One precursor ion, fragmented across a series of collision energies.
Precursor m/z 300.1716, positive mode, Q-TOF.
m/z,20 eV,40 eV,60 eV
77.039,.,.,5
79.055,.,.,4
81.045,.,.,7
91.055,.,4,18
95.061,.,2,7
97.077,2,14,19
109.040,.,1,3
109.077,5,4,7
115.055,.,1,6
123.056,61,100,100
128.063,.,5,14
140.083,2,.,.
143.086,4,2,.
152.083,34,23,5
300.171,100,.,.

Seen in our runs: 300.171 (C17H22N3O2+) tops the low-energy scan, 123.056 (C6H7N2O+) tops the high-energy scan.
Which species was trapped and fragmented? [M+H]+
For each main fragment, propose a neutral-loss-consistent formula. 152.083 C7H10N3O+, 128.063 C10H8+, 123.056 C6H7N2O+, 97.077 C5H9N2+, 91.055 C7H7+
Which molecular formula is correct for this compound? C17H21N3O2
Report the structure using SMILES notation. Cc1cc(C(=O)NCC2CCOC2c2ccccc2)n(C)n1
